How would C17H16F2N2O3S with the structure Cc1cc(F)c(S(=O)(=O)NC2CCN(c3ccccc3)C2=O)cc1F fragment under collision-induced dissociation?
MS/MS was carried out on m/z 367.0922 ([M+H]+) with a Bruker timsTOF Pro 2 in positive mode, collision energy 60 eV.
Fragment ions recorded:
175.0033   45 <C7H5F2OS+> | 143.0313   12 | 130.0660   45 | 127.0361   98 <C7H5F2+> | 115.0360   15 <C6H5F2+> | 107.0301   15 | 106.0661   100 | 105.0578   22 <C7H7N+> | 104.0504   39 | 101.0204   26 | 93.0583   13 | 77.0402   37
CCS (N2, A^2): 181.6
